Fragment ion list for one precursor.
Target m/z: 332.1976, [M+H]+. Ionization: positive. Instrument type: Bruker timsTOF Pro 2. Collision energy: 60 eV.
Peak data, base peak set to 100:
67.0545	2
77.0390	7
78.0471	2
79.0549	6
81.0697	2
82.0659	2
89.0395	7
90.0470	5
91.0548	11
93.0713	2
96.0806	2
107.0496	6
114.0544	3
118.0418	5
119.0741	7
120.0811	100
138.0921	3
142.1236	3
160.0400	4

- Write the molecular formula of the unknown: C18H25N3O3
- Predicted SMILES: c1cc(C(=O)NC)ccc1CNC(=O)N1CCC2(CCCOC2)C1
